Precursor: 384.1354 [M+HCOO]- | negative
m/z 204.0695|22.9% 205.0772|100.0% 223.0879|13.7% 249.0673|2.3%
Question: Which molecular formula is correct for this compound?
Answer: C22H17N3O
Question: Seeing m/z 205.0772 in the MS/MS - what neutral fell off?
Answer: C9H9NO3
Question: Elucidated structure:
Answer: Cc1cccc(NC(=O)c2cc(-c3ccncc3)nc3ccccc23)c1
Question: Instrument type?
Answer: Orbitrap ID-X
Question: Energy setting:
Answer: 60% (normalized)
